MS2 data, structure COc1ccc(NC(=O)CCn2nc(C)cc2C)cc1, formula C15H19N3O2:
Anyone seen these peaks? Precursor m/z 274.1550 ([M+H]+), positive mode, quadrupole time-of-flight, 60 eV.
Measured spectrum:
**strong** 97.0760 [C5H9N2+] 93.0570 [C6H7N+]
**medium** 122.0603 [C7H8NO+] 124.0760 [C7H10NO+] 77.0385 [C6H5+] 92.0496 [C6H6N+] 109.0522 [C6H7NO+] 92.0260 136.0757 [C8H10NO+] 95.0491 [C6H7O+] 134.0601 [C8H8NO+] 81.0570 [C5H7N+] 80.0494 [C5H6N+] 108.0442 [C6H6NO+] 109.0762 [C6H9N2+] 135.0680 [C8H9NO+] 121.0520 [C7H7NO+] 117.0578 [C8H7N+]
Collision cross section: 167.2
